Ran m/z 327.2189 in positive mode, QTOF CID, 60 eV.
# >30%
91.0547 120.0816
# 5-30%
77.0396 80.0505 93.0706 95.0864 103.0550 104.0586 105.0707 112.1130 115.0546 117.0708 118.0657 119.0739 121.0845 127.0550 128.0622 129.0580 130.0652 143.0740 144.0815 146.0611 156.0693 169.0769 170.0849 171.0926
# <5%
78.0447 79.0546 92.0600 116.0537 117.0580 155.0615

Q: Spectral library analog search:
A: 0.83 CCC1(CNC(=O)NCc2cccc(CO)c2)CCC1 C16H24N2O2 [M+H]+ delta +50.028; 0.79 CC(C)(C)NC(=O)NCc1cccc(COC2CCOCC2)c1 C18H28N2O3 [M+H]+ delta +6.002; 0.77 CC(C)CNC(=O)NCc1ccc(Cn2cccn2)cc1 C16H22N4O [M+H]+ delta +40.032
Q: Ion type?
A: [M+H]+
Q: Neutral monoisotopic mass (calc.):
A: 326.2107
Q: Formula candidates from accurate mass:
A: C9H27FN10S (-2.7 ppm), C19H26N4O (+2.9 ppm), C14H26F4N4 (+6.9 ppm), C13H31ClN4O3 (+9.7 ppm); 19 CHNOPSFCl formulas within 10 ppm
Q: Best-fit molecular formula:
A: C19H26N4O
Q: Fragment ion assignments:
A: 171.0926 C11H11N2+; 146.0611 C9H8NO+; 120.0816 C8H10N+; 119.0739 C8H9N+; 103.0550 C8H7+; 93.0706 C7H9+; 91.0547 C7H7+; 77.0396 C6H5+
Q: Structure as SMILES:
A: CC1(C)CCCC1NC(=O)NCc1cccc(Cn2cccn2)c1
Q: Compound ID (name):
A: 3-(2,2-dimethylcyclopentyl)-1-({3-[(1H-pyrazol-1-yl)methyl]phenyl}methyl)urea
